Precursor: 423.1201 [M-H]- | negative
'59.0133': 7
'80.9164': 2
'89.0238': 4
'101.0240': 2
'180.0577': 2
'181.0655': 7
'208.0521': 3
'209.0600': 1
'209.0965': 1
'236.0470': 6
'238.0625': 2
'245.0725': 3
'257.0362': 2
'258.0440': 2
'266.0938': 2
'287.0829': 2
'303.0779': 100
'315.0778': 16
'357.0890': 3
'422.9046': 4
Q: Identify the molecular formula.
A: C21H25ClO7
Q: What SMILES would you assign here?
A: CCOc1ccc(Cc2cc(C3(O)OC(CO)C(O)C(O)C3O)ccc2Cl)cc1
Q: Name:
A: Dapagliflozin impurity
Q: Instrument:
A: Orbitrap ID-X, MSn scans merged into one pseudo-MS2
Q: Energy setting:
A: merged NCE 20/30/40/60
